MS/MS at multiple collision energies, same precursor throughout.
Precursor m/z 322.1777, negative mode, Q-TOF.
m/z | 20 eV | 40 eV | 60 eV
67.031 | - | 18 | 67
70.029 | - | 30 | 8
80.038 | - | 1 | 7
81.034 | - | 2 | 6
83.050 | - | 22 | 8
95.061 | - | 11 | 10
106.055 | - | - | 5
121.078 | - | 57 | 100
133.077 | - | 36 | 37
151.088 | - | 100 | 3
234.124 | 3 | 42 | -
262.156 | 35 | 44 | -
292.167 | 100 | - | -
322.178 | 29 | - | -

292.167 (C15H22N3O3-) rules the low-energy spectrum, and 121.078 (C7H9N2-) rules the high-energy one.
- Precursor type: [M-H]-
- What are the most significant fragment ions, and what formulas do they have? 292.167 C15H22N3O3-, 262.156 C14H20N3O2-, 234.124 C12H16N3O2-, 151.088 C8H11N2O-, 133.077 C8H9N2-, 121.078 C7H9N2-, 95.061 C5H7N2-, 83.050 C5H7O-
- Formula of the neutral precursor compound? C16H25N3O4
- 2D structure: CCn1nccc1C1OCCCC1CNC(=O)C1(CO)COC1
